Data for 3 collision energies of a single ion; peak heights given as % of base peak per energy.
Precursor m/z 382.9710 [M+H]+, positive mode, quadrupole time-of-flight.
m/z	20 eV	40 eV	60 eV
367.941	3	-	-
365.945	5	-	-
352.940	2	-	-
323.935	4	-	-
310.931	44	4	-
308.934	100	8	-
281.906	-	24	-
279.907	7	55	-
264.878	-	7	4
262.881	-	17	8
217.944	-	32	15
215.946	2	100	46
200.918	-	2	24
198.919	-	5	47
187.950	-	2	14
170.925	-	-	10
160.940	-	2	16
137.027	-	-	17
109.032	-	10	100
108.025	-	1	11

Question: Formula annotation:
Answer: C11H12BrFN2O5S
Question: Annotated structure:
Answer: COC(=O)CCNS(=O)(=O)c1cc(C(N)=O)c(F)cc1Br
